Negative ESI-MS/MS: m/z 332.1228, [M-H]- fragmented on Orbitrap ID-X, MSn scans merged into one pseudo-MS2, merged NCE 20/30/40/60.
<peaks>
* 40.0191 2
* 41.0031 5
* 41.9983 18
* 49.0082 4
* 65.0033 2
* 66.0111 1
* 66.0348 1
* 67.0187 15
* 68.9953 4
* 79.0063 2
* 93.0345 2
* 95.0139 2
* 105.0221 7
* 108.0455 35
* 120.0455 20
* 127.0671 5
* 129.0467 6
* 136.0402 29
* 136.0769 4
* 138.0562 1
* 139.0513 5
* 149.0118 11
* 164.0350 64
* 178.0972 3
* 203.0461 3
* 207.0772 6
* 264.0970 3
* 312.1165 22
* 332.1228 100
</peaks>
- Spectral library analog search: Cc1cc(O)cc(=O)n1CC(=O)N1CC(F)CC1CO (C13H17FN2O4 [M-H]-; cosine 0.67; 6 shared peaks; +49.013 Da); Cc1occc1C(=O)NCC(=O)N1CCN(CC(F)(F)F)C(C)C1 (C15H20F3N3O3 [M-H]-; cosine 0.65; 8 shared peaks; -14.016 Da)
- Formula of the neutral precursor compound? C14H18F3N3O3
- Fragment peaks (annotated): 312.1165 C14H16F2N3O3-; 164.0350 C8H6NO3-; 136.0402 C7H6NO2-; 120.0455 C7H6NO-; 108.0455 C6H6NO-
- Calculate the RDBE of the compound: 6
- Any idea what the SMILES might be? CC(NC(=O)c1ccoc1)C(=O)N1CCN(CC(F)(F)F)CC1
